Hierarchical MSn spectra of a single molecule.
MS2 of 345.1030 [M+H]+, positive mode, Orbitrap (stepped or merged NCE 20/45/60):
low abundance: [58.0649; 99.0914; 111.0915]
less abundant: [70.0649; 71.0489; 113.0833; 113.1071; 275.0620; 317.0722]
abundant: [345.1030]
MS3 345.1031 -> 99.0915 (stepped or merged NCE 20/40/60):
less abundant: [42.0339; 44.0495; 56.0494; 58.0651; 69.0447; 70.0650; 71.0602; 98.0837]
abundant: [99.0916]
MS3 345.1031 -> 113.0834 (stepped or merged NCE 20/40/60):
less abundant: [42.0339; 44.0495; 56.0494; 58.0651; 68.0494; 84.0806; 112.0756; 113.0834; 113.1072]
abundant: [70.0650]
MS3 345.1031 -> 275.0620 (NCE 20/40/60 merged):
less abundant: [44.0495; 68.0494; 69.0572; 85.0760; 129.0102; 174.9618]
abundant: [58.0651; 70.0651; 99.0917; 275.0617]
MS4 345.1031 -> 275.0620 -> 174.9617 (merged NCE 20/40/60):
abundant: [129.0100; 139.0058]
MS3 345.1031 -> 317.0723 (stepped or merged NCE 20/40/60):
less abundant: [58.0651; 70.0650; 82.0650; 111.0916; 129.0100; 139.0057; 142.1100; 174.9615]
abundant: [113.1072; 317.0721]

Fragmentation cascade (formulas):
C15H22ClN2O3S+ -(C10H11ClO3S)-> C5H11N2+
C15H22ClN2O3S+ -(C9H11ClNO2S)-> C6H11NO+
C15H22ClN2O3S+ -(C4H6O)-> C11H16ClN2O2S+ -(C5H12N2)-> C6H4ClO2S+
C15H22ClN2O3S+ -(C2H4)-> C13H18ClN2O3S+
- Best-fit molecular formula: C15H21ClN2O3S
- Structure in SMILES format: O=S(=O)(c1cccc(Cl)c1)N1CCCN(C2CCOC2)CC1
